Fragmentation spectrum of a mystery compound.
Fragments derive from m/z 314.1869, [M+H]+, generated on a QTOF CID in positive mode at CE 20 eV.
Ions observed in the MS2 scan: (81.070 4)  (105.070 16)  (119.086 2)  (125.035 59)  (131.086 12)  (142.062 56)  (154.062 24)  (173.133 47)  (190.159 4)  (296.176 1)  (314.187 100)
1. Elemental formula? C18H23N3O2
2. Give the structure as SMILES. Cc1cccc(CC2(C)CCCN2C(=O)c2cc(O)n(C)n2)c1
